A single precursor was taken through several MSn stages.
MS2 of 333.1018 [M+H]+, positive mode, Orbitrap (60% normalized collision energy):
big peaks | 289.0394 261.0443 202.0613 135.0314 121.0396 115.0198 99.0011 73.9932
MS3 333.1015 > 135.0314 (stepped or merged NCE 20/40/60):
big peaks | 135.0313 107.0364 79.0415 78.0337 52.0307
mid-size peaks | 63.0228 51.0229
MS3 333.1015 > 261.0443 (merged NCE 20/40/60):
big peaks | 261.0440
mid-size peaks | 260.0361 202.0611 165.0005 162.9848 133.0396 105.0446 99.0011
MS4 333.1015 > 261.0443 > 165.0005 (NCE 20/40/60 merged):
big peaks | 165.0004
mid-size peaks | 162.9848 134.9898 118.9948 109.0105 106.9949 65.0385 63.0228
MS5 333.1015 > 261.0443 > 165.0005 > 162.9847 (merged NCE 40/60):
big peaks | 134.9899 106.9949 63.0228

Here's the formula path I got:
C15H17N4O3S+ -(C4H8O)-> C11H9N4O2S+
{"formula": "C15H16N4O3S", "smiles": "CCOc1cccc(-c2nn3c(=O)c(C)nnc3s2)c1OCC"}
